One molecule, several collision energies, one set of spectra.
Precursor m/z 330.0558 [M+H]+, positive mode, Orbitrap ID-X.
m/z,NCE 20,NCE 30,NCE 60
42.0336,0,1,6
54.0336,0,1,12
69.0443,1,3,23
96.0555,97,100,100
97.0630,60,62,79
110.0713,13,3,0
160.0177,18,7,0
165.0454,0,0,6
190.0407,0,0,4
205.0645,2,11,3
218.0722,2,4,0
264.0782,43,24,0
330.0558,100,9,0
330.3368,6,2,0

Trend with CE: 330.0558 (C12H13FN3O5S+) dominant early, 96.0555 (C4H6N3+) dominant late.
Formula:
C12H12FN3O5S
What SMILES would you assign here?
Cn1ccc(NS(=O)(=O)c2ccc(OCC(=O)O)c(F)c2)n1
